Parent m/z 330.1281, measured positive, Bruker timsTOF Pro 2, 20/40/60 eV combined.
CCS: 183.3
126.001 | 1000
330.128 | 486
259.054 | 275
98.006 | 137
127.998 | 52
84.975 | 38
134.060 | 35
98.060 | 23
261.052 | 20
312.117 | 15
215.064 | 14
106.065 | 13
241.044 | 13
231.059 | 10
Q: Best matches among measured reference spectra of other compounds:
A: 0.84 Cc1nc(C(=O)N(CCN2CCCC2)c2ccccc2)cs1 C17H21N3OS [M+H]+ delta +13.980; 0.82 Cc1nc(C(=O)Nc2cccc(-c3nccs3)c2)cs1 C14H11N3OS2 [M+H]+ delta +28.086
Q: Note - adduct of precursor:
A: [M+H]+
Q: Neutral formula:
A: C17H19N3O2S
Q: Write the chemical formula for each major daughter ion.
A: 259.054 C13H11N2O2S+, 134.060 C8H8NO+, 126.001 C5H4NOS+, 98.006 C4H4NS+
Q: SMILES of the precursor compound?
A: Cc1nc(C(=O)Nc2cccc(C(=O)N3CCCC3)c2C)cs1
